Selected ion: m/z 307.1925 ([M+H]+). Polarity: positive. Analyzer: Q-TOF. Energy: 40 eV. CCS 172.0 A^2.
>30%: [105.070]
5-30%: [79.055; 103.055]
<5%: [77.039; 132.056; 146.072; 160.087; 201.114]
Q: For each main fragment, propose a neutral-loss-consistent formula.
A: 105.070 C8H9+, 103.055 C8H7+, 79.055 C6H7+, 77.039 C6H5+
Q: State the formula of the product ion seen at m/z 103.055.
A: C8H7+
Q: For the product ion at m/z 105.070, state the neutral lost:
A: C11H14N4
Q: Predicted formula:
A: C19H22N4
Q: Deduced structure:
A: Cc1ccc(CN2CCCN(c3ncccc3C#N)CC2)cc1
